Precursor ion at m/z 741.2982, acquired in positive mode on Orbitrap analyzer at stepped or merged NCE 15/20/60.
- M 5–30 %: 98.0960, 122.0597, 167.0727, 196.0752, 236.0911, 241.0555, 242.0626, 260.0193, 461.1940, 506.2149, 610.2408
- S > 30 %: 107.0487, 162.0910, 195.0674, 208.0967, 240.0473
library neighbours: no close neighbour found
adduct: [M+H]+
formula: C37H48N4O8S2
precursor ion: C37H49N4O8S2+
fragments: 610.2408 C32H40N3O5S2+; 260.0193 C12H6NO6+; 236.0911 C12H14NO4+; 208.0967 C11H14NO3+; 162.0910 C10H12NO+; 122.0597 C7H8NO+; 107.0487 C7H7O+; 98.0960 C6H12N+
name: Odevixibat
smiles: CCCCC1(CCCC)CN(c2ccccc2)c2cc(SC)c(OCC(=O)NC(C(=O)NC(CC)C(=O)O)c3ccc(O)cc3)cc2S(=O)(=O)N1
